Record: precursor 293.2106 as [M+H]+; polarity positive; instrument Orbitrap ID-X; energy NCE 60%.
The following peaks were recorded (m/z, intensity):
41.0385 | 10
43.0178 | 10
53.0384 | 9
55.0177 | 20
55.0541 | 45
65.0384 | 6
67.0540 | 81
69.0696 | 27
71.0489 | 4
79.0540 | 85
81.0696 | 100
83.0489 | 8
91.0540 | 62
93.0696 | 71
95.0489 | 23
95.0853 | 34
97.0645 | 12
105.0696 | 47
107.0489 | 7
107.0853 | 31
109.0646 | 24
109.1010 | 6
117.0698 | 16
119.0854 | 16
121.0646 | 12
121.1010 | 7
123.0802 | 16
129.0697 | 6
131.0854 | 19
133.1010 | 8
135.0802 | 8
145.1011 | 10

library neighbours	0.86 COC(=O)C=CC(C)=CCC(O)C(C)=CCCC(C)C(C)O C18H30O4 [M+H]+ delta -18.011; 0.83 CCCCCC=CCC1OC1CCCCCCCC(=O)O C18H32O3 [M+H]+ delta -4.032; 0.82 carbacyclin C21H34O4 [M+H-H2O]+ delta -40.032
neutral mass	292.2038
formula	C18H28O3
rdbe	5
